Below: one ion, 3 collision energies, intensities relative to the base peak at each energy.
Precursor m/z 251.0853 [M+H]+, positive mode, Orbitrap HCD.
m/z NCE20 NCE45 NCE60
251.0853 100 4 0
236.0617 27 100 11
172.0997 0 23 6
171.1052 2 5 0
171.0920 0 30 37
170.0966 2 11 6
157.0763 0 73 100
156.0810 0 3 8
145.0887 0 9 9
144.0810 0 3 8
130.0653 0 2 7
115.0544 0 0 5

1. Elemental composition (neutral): C12H14N2O2S
2. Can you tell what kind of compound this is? Naphthalene sulfonic acids and derivatives
3. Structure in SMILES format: CN(C)c1cccc2c(S(N)(=O)=O)cccc12
4. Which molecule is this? Dansylamide
